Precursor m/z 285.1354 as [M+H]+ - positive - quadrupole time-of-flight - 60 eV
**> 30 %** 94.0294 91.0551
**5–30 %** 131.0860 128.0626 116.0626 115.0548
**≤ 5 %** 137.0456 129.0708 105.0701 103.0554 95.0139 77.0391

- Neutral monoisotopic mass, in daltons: 284.1273
- Parent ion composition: C15H17N4O2+
- Give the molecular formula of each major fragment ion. 116.0626 C9H8+, 115.0548 C9H7+, 91.0551 C7H7+
- Looking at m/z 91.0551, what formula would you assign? C7H7+
- If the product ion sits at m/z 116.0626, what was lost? C6H9N4O2
- Which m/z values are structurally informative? 91.0551 = benzyl/tropylium; 77.0391 = phenyl
- Formula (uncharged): C15H16N4O2
- Ring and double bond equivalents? 10
- Functional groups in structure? alcohol, benzene ring, furan
- Output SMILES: OC(CCc1ccccc1)Cn1nnc(-c2ccco2)n1
- Which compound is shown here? 1-[5-(furan-2-yl)-2H-1,2,3,4-tetrazol-2-yl]-4-phenylbutan-2-ol
